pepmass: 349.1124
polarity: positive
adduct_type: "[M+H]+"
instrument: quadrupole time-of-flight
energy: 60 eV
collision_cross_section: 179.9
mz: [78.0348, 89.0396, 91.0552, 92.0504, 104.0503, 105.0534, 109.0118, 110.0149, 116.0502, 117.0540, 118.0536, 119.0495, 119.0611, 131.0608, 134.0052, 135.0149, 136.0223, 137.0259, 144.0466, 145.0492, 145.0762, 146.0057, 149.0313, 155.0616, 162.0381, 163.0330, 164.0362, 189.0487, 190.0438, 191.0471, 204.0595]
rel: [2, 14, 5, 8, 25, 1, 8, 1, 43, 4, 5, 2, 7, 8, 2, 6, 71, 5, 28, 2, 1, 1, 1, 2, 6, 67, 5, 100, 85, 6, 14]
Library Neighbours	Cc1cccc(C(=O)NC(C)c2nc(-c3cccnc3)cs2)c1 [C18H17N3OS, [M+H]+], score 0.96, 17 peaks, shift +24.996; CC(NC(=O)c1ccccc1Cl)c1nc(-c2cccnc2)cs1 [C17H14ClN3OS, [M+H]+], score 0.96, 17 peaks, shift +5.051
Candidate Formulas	C19H16N4OS (+1.8 ppm), C10H24N2O7S2 (+7.6 ppm), C16H12N8O2 (-9.2 ppm); 98 CHNOPSFCl formulas within 10 ppm
Formula	C19H16N4OS
Diagnostic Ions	91.0552 = benzyl/tropylium
Smiles	CC(NC(=O)c1cccc(CC#N)c1)c1nc(-c2cccnc2)cs1
